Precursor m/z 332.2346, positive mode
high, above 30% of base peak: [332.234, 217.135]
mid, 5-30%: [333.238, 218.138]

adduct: [M+H]+
formula: C19H29N3O2
fragments: 217.135 C13H17N2O+
smiles: CC1CN(C(=O)NCc2ccccc2CN2CCCC2)CC(C)O1
instrument: Bruker timsTOF Pro 2
collision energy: 20 eV
